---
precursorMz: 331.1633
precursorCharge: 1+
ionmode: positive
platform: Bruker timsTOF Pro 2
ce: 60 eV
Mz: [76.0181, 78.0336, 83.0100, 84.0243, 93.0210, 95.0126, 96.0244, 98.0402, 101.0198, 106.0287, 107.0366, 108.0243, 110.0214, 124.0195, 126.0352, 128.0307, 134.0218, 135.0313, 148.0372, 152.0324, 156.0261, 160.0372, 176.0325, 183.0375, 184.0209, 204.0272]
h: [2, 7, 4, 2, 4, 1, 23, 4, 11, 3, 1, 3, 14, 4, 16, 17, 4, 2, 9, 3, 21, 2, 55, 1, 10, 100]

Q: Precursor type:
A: [M+H]+
Q: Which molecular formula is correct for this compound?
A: C16H21F3N2O2
Q: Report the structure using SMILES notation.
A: CC1CC(C)C(C)N(C(=O)c2cccn(CC(F)(F)F)c2=O)C1
